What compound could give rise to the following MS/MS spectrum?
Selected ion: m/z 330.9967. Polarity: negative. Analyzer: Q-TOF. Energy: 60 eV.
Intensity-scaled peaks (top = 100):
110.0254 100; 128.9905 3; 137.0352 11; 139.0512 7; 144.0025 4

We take [M-H]-, so the intact neutral weighs 330.9967 + 1.0073 = 332.0040 Da.
118 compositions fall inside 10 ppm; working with C12H10ClFN2O4S (+1.8 ppm; RDBE 8).
Main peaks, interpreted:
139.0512 C6H7N2O2-, loss of C6H2ClFO2S
137.0352 C6H5N2O2-, loss of C6H4ClFO2S
128.9905 C6H3ClF-, loss of C6H6N2O4S
Spectrum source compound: O=C1NC(=O)C2CN(S(=O)(=O)c3cc(F)cc(Cl)c3)CC12, C12H10ClFN2O4S.
